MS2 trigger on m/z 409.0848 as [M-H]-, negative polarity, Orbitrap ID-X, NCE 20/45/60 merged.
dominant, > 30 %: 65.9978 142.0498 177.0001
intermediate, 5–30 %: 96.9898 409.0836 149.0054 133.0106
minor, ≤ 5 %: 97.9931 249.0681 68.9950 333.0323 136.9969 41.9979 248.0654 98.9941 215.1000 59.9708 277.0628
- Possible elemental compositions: C10H20F2N4O9S (+0.4 ppm), C14H25Cl2FO8 (+2.5 ppm), C21H18N2O5S (-3.8 ppm); 126 CHNOPSFCl formulas within 5 ppm
- Deduce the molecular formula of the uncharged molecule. C21H18N2O5S
- Top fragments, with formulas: 177.0001 C9H5O2S-; 149.0054 C8H5OS-; 142.0498 C6H8NO3-; 133.0106 C8H5S-; 65.9978 C3NO-
- Structure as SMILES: COCCOC(=O)C1=C(N)Oc2c(c(=O)sc3ccccc23)C1c1cccnc1
